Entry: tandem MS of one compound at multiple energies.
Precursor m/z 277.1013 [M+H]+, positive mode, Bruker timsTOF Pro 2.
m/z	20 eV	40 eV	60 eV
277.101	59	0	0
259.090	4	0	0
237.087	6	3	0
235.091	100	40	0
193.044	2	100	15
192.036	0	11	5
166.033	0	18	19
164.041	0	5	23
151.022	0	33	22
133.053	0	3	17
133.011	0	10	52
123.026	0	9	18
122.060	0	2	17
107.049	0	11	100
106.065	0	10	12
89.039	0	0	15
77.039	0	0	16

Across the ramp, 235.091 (C12H15N2OS+) is the base peak at the low end and 107.049 (C7H7O+) at the high end.
Product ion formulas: 235.091 C12H15N2OS+, 193.044 C9H9N2OS+, 192.036 C9H8N2OS+, 164.041 C8H8N2S+, 107.049 C7H7O+, 89.039 C7H5+, 77.039 C6H5+. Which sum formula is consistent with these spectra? C14H16N2O2S. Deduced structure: CCCOc1ccc(-c2csc(NC(C)=O)n2)cc1.
